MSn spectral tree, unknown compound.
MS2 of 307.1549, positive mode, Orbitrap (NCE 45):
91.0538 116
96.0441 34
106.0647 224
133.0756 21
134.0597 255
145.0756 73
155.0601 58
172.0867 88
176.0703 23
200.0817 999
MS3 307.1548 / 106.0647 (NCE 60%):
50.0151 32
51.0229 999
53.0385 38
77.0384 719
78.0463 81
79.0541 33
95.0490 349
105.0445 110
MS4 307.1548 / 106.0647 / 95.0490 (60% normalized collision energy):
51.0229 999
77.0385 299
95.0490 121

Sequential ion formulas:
C18H19N4O+, minus C11H11N3O gives C7H8N+
{"adduct": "[M+H]+", "formula": "C18H18N4O", "smiles": "CCc1c(C(=O)N(C)c2ccccc2)cnn1-c1ccccn1", "name": "5-ethyl-N-methyl-N-phenyl-1-(2-pyridinyl)-1H-pyrazole-4-carboxamide"}
